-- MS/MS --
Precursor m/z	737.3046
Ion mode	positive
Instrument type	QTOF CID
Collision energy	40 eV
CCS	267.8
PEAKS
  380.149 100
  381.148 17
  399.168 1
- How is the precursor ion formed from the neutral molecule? [2M+Na]+
- Chemical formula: C21H19N5O
- Formula, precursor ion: C42H38N10NaO2+
- Assign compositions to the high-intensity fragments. 380.149 C21H19N5NaO+
